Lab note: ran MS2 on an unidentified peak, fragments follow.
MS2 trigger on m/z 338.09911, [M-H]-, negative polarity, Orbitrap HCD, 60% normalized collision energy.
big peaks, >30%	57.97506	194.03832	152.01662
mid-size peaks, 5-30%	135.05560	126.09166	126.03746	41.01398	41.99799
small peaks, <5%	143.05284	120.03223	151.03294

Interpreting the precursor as [M-H]- gives M = 338.09911 + 1.0073, i.e. 339.1064 Da.
Considering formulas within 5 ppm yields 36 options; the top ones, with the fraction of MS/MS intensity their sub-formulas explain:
C12H19F2N3O4S -0.1 ppm, 100%
C14H23ClFNO3S -2.2 ppm, 85%
C15H18FN3O3S +3.2 ppm, 100%
C15H21N3O2S2 -3.3 ppm, 100%
Equal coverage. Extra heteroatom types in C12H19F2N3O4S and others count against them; C15H21N3O2S2 stands (-3.3 ppm, RDBE 7).
So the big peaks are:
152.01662 C7H6NOS-, loss of C8H14N2OS
126.09166 C7H12NO-, loss of C8H8N2OS2
126.03746 C6H8NS-, loss of C9H12N2O2S
57.97506 CNS-, loss of C14H20N2O2S
41.99799 CNO-, loss of C14H20N2OS2; cyanate
Annotation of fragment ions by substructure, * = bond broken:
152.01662 *c1sc(C)c(C)c1C(N)=O
126.09166 *NC(=O)C1CCCCC1
126.03746 *Nc1sc(C)c(C)c1*
Compound: Cc1sc(NC(=S)NC(=O)C2CCCCC2)c(C(N)=O)c1C; Formula: C15H21N3O2S2
